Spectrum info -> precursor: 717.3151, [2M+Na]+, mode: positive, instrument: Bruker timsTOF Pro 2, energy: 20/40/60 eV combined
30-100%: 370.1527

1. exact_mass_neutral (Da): 347.1634
2. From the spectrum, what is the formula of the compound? C21H21N3O2
